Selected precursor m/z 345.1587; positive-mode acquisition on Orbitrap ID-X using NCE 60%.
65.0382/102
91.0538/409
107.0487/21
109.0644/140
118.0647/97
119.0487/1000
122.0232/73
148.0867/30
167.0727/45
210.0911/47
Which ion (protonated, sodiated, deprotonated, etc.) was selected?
[M+H]+
Write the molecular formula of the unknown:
C22H20N2O2
Key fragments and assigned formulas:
119.0487 C8H7O+, 91.0538 C7H7+, 65.0382 C5H5+
Structure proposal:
Cc1ccc(C2=NN(C(=O)c3ccccc3C)C(c3ccco3)C2)cc1
What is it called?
5-(2-furyl)-1-(2-methylbenzoyl)-3-(4-methylphenyl)-4,5-dihydro-1H-pyrazole
